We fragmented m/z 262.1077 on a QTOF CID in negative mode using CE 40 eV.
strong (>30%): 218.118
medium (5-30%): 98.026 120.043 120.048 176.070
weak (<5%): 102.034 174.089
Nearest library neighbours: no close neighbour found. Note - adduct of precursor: [M-H]-. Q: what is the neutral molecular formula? C14H17NO4. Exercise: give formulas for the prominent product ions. 218.118 C13H16NO2-; 176.070 C10H10NO2-; 102.034 C7H4N-; 98.026 C4H4NO2-. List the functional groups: carboxylic acid, amide, benzene ring. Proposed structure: CC1(CNC(=O)c2cccc(C(=O)O)c2)CCCO1.
